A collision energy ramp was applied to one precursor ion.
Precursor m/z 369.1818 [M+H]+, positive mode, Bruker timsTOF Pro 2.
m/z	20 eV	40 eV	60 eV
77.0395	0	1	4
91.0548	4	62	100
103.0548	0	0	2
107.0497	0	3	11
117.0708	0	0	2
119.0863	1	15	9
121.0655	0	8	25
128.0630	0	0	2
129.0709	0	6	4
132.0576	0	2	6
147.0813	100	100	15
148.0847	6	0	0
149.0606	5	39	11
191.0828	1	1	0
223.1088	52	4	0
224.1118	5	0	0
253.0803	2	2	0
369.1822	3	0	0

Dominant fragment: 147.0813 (C10H11O+) at low energy, 91.0548 (C7H7+) at high energy.
1. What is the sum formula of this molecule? C21H24N2O4
2. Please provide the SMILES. COC(=O)c1ccc(CN(C)C(=O)NC2CC(C)Oc3ccccc32)cc1
